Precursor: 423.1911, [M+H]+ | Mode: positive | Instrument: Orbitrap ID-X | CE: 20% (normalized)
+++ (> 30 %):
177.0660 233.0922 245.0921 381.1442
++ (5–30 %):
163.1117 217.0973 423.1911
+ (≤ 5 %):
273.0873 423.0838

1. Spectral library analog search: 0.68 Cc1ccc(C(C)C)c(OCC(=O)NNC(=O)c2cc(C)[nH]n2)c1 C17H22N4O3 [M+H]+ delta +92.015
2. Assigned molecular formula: C24H26N2O5
3. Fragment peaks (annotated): 381.1442 C21H21N2O5+; 245.0921 C13H13N2O3+; 233.0922 C12H13N2O3+; 217.0973 C12H13N2O2+; 177.0660 C9H9N2O2+
4. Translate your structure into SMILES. COc1ccc(NC(=O)c2ccco2)cc1NC(=O)COc1cc(C)ccc1C(C)C
